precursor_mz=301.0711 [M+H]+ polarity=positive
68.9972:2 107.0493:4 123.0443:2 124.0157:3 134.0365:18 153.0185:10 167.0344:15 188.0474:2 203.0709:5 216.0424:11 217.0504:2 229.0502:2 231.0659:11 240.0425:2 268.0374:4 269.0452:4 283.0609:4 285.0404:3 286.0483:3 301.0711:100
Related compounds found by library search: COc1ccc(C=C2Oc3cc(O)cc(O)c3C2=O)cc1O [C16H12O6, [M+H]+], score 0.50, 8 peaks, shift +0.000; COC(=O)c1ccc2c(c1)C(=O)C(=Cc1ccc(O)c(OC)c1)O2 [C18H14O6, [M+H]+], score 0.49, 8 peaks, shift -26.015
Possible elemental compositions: C7H14F2N6OS2 (-0.1 ppm), C17H16OS2 (-1.4 ppm), C16H12O6 (+1.5 ppm); 28 CHNOPSFCl formulas within 5 ppm
So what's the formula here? C16H12O6
Which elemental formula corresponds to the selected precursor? C16H13O6+
Notable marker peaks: 153.0185 = flavonoid A-ring RDA ion (1,3A+)
Which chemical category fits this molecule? Isoflav-2-enes
Natural-product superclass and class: Shikimates and Phenylpropanoids > Isoflavonoids
Proposed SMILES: COc1cc(O)cc2occ(-c3ccc(O)cc3O)c(=O)c12
Substance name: Barpisoflavone A
Most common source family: Fabaceae
Instrument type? Orbitrap ID-X
Which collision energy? merged NCE 20/45/60
